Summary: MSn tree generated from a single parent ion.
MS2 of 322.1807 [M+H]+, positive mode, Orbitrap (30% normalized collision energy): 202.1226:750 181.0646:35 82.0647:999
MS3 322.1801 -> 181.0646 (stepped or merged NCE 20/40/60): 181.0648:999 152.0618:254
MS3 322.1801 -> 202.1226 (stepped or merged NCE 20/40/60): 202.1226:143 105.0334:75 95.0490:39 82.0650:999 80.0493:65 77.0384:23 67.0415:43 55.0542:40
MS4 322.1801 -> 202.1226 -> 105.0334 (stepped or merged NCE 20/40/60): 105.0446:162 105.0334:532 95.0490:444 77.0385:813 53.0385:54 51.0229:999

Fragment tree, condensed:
C21H24NO2+ -(C8H8O)-> C13H16NO+ -(C6H11N)-> C7H5O+
formula	C21H23NO2
class	Organooxygen compounds
np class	Alkaloids > Lysine alkaloids > Piperidine alkaloids
smiles	O=C(CC1CCCC(CC(=O)c2ccccc2)N1)c1ccccc1
name	2-(6-phenacylpiperidin-2-yl)-1-phenylethanone
main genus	Lobelia
